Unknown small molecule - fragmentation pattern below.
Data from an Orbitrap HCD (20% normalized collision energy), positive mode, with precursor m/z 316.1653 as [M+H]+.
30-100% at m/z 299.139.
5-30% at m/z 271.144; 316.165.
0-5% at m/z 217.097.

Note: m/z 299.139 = C17H19N2O3+
Neutral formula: C17H21N3O3
What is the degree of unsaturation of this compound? 9
Annotated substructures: amide, imide, tertiary amine, benzene ring, piperidine
Structural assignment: C1CC(C(N)=O)CCN1C1CC(=O)N(Cc2ccccc2)C1=O
